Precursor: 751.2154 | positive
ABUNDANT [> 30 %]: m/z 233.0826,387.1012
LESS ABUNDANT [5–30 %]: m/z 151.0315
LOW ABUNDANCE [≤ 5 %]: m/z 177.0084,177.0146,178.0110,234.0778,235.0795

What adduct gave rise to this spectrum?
[2M+Na]+
Formula:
C17H21ClN4OS
functional_groups:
aniline nitrogen; urea; benzene ring; piperidine; thiazole; aryl chloride
Proposed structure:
Cc1cnc(CNC(=O)NC2CCCN(c3ccccc3Cl)C2)s1
Which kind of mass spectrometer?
Bruker timsTOF Pro 2
Energy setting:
60 eV
CCS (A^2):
261.3
